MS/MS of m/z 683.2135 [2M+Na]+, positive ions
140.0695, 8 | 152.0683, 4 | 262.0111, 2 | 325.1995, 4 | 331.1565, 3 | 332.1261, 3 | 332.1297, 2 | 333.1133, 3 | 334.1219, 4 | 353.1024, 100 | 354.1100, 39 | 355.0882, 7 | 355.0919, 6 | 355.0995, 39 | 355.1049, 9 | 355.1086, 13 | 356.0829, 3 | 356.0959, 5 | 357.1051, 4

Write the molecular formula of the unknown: C18H19ClN2O2. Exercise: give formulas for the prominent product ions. 353.1024 C18H19ClN2NaO2+. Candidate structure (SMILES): O=C(Nc1ccccc1Oc1ccccc1Cl)C1CCCNC1. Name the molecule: N-[2-(2-chlorophenoxy)phenyl]piperidine-3-carboxamide. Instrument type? Bruker timsTOF Pro 2. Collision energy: 40 eV. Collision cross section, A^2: 250.4.
